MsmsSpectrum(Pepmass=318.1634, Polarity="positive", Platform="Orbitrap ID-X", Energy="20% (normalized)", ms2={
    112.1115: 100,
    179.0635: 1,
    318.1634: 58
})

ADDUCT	[M+H]+
NEUTRAL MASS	317.1562
FORMULA	C17H23N3OS
FRAGMENTS	112.1115 C7H14N+
SMILES	Cc1cc(C)c2nc(NC(=O)CN3CCCCCC3)sc2c1
